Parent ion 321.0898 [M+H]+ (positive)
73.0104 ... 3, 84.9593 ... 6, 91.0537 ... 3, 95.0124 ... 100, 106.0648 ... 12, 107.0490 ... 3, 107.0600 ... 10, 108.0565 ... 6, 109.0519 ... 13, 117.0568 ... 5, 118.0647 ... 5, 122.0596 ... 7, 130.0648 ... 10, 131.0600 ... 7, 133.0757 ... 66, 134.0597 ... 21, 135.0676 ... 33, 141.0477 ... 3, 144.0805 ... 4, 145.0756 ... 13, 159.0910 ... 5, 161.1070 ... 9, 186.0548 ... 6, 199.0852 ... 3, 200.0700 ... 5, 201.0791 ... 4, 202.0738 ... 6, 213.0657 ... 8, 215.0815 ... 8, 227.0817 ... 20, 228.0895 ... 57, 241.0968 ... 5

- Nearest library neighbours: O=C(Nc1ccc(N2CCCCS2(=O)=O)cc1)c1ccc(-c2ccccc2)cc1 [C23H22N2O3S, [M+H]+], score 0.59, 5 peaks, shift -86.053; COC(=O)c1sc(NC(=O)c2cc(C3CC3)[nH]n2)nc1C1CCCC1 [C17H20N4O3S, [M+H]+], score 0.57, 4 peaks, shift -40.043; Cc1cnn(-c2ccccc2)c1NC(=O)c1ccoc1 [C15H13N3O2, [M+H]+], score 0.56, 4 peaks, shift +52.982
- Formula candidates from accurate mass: C13H18FO6P (+0.1 ppm), C14H18ClFO5 (-0.5 ppm), C15H16N2O4S (-1.7 ppm), C14H14FN4O2P (-4.1 ppm), C10H19F3N2O2S2 (-4.6 ppm); 39 CHNOPSFCl formulas within 5 ppm
- From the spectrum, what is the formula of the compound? C15H16N2O4S
- Assign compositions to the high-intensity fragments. 228.0895 C13H12N2O2+, 227.0817 C13H11N2O2+, 145.0756 C9H9N2+, 133.0757 C8H9N2+, 130.0648 C9H8N+, 107.0600 C6H7N2+, 106.0648 C7H8N+, 95.0124 C5H3O2+
- Structure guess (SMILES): O=C(Nc1ccc(N2CCCCS2(=O)=O)cc1)c1ccco1
- MS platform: Orbitrap ID-X
- CE: NCE 60
